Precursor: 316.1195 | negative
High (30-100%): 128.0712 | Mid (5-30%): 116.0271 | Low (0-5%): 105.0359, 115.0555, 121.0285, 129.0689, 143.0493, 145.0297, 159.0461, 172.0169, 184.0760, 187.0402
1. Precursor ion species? [M-H]-
2. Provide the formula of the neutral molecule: C17H19NO5
3. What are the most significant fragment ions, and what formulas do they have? 145.0297 C9H5O2-, 128.0712 C6H10NO2-, 116.0271 C8H4O-
4. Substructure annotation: carboxylic acid; amide; methoxy; benzene ring; piperidine; furan
5. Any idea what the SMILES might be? c1oc2cc(OC)ccc2c1CC(=O)N1CCCCC1C(=O)O
6. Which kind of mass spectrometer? Bruker timsTOF Pro 2
7. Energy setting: 60 eV
8. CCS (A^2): 181.2
